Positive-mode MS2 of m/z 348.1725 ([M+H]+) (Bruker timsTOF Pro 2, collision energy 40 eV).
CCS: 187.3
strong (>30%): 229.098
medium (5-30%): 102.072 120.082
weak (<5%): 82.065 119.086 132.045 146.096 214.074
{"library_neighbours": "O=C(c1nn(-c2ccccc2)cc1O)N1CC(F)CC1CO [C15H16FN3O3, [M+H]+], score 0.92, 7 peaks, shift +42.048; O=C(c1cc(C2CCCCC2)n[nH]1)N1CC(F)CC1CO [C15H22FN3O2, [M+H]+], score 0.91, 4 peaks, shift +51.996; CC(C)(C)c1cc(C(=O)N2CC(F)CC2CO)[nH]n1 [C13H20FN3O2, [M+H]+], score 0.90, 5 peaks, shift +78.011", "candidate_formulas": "C13H25F4N3OS (-0.6 ppm), C12H28Cl2FN5O (-0.8 ppm), C18H22FN3O3 (+2.0 ppm); 52 CHNOPSFCl formulas within 10 ppm", "formula": "C18H22FN3O3", "fragments": "120.082 C5H11FNO+; 102.072 C5H9FN+; 82.065 C5H8N+", "smiles": "CC(C)c1cccc(-n2cc(O)c(C(=O)N3CC(F)CC3CO)n2)c1", "name": "3-[(2S,4S)-4-fluoro-2-(hydroxymethyl)pyrrolidine-1-carbonyl]-1-[3-(propan-2-yl)phenyl]-1H-pyrazol-4-ol"}
